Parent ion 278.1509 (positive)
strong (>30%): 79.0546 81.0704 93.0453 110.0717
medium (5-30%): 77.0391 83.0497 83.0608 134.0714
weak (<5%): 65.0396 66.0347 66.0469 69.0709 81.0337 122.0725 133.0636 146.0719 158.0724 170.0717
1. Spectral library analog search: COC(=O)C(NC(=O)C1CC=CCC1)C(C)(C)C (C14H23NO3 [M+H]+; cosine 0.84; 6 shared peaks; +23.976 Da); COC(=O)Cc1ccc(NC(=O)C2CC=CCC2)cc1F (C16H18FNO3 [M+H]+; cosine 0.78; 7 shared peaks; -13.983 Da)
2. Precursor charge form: [M+H]+
3. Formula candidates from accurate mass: C14H19N3O3 (+3.5 ppm), C9H19F4N3O2 (+8.2 ppm), C14H22ClF2N (+9.9 ppm); 13 CHNOPSFCl formulas within 10 ppm
4. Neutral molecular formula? C14H19N3O3
5. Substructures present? amide, pyridine
6. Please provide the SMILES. CC(=O)Nc1cccnc1NC(=O)C1CCCOCC1
7. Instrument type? Bruker timsTOF Pro 2
8. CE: 60 eV
